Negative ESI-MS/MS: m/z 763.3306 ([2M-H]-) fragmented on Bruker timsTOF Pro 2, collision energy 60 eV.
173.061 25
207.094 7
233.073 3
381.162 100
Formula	C22H23FN2O3
Smiles	O=C1CN(C(=O)C2CCCc3c(O)cccc32)CCN1Cc1cccc(F)c1
